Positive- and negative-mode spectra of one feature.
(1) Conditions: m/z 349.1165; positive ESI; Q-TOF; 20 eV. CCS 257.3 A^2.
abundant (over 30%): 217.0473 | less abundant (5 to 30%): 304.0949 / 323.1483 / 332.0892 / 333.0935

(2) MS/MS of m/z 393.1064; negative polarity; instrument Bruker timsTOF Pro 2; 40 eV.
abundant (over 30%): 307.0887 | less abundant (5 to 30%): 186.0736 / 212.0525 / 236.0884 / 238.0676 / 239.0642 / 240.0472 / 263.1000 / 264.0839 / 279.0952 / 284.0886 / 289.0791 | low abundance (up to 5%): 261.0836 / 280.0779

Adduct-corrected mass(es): 348.1092 from 349.1165 as [M+H]+; 348.1082 from 393.1064 as [M+HCOO]-.
FORMULA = C18H15F3N2O2
FRAGMENTS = from the [M+H]+ precursor, 332.0892 C18H13F3NO2+, 304.0949 C17H13F3NO+
SMILES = NC(=O)C1CC(F)CN1C(=O)c1ccc(-c2ccc(F)cc2)cc1F
